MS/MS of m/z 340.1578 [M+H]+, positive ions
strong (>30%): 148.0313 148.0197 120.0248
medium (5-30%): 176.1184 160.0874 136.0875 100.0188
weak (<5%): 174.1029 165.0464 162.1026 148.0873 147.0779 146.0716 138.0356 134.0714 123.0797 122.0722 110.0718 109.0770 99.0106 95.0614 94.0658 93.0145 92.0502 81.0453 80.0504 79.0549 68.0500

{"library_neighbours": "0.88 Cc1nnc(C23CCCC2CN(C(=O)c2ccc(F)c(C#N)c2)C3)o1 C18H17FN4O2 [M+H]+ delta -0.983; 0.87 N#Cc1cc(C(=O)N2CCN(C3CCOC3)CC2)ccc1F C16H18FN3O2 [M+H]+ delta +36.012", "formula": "C18H18FN5O", "groups": "amide, nitrile, benzene ring, piperidine, aryl fluoride", "name": "2-[3-(5-cyclopropyl-1H-1,2,4-triazol-3-yl)piperidine-1-carbonyl]-6-fluorobenzonitrile", "smiles": "N#Cc1c(F)cccc1C(=O)N1CCCC(c2n[nH]c(C3CC3)n2)C1", "instrument": "Bruker timsTOF Pro 2", "collision_energy": "60 eV", "ccs": "173.8"}
